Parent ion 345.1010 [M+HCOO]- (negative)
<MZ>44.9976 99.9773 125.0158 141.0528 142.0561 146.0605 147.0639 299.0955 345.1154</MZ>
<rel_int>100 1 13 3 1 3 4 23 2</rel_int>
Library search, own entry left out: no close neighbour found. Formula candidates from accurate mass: C16H17N2O2P (+0.1 ppm), C17H17ClN2O (-0.5 ppm), C9H21ClN4O3S (+1.7 ppm), C13H18FN2O3P (-3.7 ppm), C11H21FO6S (-5.0 ppm); 19 CHNOPSFCl formulas within 5 ppm. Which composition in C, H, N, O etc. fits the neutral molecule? C17H17ClN2O. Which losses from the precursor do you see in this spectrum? CH2O2 (formic acid from the adduct) to 299.0955. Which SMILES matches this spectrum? O=C(Cc1ccc(Cl)cc1)NCc1cncc(C2CC2)c1. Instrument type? Orbitrap ID-X. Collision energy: 20% (normalized).
